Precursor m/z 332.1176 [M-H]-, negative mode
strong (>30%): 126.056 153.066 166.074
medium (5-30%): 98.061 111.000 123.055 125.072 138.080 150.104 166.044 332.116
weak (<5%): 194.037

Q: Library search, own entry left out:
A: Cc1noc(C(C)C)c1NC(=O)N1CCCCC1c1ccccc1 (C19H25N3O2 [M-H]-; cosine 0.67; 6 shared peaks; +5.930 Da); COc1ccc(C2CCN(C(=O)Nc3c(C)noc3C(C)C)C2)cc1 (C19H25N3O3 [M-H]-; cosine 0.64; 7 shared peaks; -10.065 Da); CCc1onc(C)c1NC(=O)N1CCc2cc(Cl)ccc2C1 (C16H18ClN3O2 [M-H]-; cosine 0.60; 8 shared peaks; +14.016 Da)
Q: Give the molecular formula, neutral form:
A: C17H20ClN3O2
Q: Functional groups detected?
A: urea, benzene ring, aryl chloride
Q: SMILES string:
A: Cc1noc(C(C)C)c1NC(=O)N1CCC1c1ccc(Cl)cc1
Q: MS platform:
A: Bruker timsTOF Pro 2
Q: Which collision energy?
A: 20 eV
Q: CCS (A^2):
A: 183.3
